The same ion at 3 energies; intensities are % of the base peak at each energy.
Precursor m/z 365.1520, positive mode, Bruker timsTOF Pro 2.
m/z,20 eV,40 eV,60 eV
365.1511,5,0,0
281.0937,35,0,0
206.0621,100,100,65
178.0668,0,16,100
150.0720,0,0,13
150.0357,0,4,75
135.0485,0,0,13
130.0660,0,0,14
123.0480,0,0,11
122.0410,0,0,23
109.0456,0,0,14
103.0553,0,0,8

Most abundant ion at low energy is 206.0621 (C11H9FNO2+); at high energy it is 178.0668 (C10H9FNO+).
Question: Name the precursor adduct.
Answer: [M+H]+
Question: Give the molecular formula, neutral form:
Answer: C18H21FN2O5
Question: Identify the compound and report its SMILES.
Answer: O=C(O)CN(C(=O)c1cc(N2CCCC2=O)ccc1F)C1CCOCC1
